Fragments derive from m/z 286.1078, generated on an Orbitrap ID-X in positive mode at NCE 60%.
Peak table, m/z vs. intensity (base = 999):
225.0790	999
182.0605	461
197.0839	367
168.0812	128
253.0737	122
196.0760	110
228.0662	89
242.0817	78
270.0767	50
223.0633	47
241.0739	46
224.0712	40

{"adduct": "[M+H]+", "formula": "C16H15NO4", "rdbe": "10", "smiles": "COc1cc2c(c(OC)c1O)c(=O)c1ccccc1n2C", "name": "1,3-dimethoxy-2-hydroxy-10-methyl-9(10h)-acridinone"}
